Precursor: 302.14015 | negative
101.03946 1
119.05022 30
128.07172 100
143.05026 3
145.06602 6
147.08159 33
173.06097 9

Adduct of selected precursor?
[M-H]-
What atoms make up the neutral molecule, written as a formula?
C17H21NO4
Peak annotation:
173.06097 C11H9O2-; 147.08159 C10H11O-; 145.06602 C10H9O-; 128.07172 C6H10NO2-; 119.05022 C8H7O-
The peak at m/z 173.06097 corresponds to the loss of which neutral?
C6H11NO2
Functional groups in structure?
carboxylic acid; amide; phenol; benzene ring; piperidine
Deduced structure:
O=C(O)C1CCCN(C(=O)C2CCCc3c(O)cccc32)C1
Instrument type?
Orbitrap ID-X
Collision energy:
60% (normalized)
